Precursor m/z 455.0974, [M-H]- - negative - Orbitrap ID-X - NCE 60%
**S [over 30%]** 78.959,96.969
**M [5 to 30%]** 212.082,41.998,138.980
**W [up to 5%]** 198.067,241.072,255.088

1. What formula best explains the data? C17H21N4O9P
2. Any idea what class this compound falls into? Nucleosides, nucleotides, and analogues / Flavin nucleotides
3. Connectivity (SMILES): Cc1cc2nc3c(=O)[nH]c(=O)nc-3n(CC(O)C(O)C(O)COP(=O)(O)O)c2cc1C
4. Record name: flavin mononucleotide
5. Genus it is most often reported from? Homo
